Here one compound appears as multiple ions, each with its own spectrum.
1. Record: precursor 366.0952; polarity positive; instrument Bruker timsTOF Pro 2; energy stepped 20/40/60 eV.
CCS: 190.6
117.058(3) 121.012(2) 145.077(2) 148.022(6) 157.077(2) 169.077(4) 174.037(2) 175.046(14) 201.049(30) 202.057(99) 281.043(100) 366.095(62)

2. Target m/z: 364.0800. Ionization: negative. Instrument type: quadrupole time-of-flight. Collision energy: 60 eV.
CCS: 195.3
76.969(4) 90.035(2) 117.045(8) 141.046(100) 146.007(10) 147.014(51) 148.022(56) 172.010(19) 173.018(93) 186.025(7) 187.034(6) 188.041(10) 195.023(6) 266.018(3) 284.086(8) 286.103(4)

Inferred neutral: 365.0879 from 366.0952 as [M+H]+; 365.0873 from 364.0800 as [M-H]-
Empirical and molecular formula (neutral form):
C16H19N3O3S2
Peak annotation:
from the [M+H]+ precursor, 281.043 C12H13N2O2S2+, 201.049 C11H9N2S+, 175.046 C10H9NS+, 148.022 C8H6NS+
Structure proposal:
CS(=O)(=O)Nc1ccc(-c2csc(CCN3CCCC3=O)n2)cc1
